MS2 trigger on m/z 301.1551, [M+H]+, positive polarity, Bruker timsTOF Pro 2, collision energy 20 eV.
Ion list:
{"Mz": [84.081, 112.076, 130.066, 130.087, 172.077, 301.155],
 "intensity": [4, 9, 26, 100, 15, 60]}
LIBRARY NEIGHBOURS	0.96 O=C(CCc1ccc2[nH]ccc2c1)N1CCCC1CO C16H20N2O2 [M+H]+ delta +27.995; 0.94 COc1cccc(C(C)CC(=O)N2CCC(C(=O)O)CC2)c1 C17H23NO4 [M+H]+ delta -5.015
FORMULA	C17H20N2O3
FRAGMENTS	172.077 C11H10NO+; 130.087 C6H12NO2+; 130.066 C9H8N+; 112.076 C6H10NO+; 84.081 C5H10N+
SMILES	CC1(C(=O)O)CCN(C(=O)CCc2ccc3[nH]ccc3c2)C1
